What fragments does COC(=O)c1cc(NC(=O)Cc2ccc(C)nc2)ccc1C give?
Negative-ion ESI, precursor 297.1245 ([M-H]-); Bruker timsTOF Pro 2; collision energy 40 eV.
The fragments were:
strong (>30%): 106.0659
medium (5-30%): 106.0728 132.0473
weak (<5%): 80.0511
